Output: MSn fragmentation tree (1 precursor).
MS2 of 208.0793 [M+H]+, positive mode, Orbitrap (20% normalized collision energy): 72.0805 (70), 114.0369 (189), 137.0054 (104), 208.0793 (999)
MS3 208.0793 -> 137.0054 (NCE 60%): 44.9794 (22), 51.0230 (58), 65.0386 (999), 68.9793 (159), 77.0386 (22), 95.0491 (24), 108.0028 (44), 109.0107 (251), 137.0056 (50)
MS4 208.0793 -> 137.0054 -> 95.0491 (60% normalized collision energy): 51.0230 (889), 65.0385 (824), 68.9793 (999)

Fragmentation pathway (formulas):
C11H14NOS+ -(C4H9N)-> C7H5OS+
Formula: C11H13NOS
Smiles: Oc1ccccc1C(=S)N1CCCC1
Name: K-Ras-IN-1
